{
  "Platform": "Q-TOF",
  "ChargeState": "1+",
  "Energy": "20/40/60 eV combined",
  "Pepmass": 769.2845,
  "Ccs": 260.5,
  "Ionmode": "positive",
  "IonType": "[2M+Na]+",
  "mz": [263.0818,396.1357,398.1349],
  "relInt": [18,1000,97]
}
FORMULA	C19H23N3O3S
RDBE	10
NAME	4-(benzenesulfonyl)-N-benzyl-1,4-diazepane-1-carboxamide
SMILES	O=C(NCc1ccccc1)N1CCCN(S(=O)(=O)c2ccccc2)CC1
